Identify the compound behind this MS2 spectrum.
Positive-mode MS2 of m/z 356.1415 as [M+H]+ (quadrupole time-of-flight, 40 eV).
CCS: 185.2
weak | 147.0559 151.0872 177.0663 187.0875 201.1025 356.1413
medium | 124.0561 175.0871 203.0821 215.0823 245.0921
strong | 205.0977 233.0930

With [M+H]+ as the ion type, we get M = 356.1415 - 1.0073 = 355.1342.
Of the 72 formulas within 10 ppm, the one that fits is C19H18FN3O3 (+2.8 ppm, RDBE 12).
Fragments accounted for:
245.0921 C13H13N2O3+, loss of C6H6FN
233.0930 C12H13N2O3+, loss of C7H6FN
205.0977 C11H13N2O2+, loss of C8H6FNO
177.0663 C9H9N2O2+, loss of C10H10FNO
175.0871 C10H11N2O+, loss of C9H8FNO2
124.0561 C7H7FN+, loss of C12H12N2O3
Fragment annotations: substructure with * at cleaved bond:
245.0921 *CC(CC(*)=O)C(=O)Nc1cnc2c(c1)COCC2
233.0930 *C(=O)CC(*)C(=O)Nc1cnc2c(c1)COCC2
177.0663 *C(=O)Nc1cnc2c(c1)COCC2
124.0561 *CN(*)c1ccccc1F
It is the C19H18FN3O3 compound drawn as c12cc(NC(=O)C3CC(=O)N(c4ccccc4F)C3)cnc1CCOC2.
